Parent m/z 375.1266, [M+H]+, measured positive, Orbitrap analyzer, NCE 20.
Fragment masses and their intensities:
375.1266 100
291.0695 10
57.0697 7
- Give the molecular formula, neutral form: C20H20ClFN2O2
- Fragment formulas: 291.0695 C15H13ClFN2O+, 57.0697 C4H9+
- Substructure-indicative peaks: 57.0697 = butyl cation
- What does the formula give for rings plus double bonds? 11
- Substructures: amide; benzene ring; aryl fluoride; aryl chloride
- Suggested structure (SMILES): CC(C)(C)C(=O)N1CCc2ccc(NC(=O)c3ccc(F)cc3Cl)cc21
